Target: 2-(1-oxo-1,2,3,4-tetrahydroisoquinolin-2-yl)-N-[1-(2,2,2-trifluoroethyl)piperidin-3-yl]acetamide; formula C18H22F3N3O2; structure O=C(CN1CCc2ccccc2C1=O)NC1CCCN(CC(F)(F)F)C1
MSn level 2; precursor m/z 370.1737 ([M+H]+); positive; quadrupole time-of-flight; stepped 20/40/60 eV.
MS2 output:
mz,intensity
91.055,2
119.050,3
130.066,8
132.081,6
145.053,6
160.076,100
188.072,62
370.174,5
CCS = 180.8
